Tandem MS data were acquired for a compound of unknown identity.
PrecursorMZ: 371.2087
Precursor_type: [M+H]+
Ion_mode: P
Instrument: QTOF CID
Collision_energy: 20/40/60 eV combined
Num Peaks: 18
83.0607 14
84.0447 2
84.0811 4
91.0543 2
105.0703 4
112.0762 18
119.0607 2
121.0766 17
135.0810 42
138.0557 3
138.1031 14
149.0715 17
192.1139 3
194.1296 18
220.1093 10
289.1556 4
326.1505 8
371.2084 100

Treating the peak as [M+H]+ leaves a neutral of 371.2087 - 1.0073 = 370.2014 Da.
Mass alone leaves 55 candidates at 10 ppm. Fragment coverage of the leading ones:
C13H26N10OS +0.7 ppm, 96%
C20H26N4O3 +2.5 ppm, 100%
C15H27ClN8O +4.8 ppm, 100%
C14H27N8O2P +5.3 ppm, 100%
C13H23FN10O2 +6.7 ppm, 98%
Fragment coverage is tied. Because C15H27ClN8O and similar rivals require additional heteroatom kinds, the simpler C20H26N4O3 is chosen (+2.5 ppm; RDBE 10).
Product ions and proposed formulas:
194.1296 C10H16N3O+, loss of C10H11NO2
149.0715 C8H9N2O+, loss of C12H18N2O2
135.0810 C9H11O+, loss of C11H16N4O2
121.0766 C7H9N2+, loss of C13H18N2O3
112.0762 C6H10NO+, loss of C14H17N3O2
Cleavage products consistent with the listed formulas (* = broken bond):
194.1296 *C1CC(=O)N(CC)C1c1nccn1C
135.0810 *Cc1cc(C)cc(OC)c1
112.0762 *C1CC(=O)N(CC)C1*
Our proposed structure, CCN1C(=O)CC(C(=O)NCc2cc(C)cc(OC)c2)C1c1nccn1C, matches the formula C20H26N4O3.
